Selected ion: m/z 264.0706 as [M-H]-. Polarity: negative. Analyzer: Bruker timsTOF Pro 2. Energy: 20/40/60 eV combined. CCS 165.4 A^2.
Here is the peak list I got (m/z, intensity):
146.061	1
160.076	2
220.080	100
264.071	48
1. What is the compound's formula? C13H15NO3S
2. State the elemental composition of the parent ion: C13H14NO3S-
3. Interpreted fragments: 220.080 C12H14NOS-
4. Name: 3-(1,4-thiazepane-4-carbonyl)benzoic acid
5. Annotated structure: O=C(O)c1cccc(C(=O)N2CCCSCC2)c1
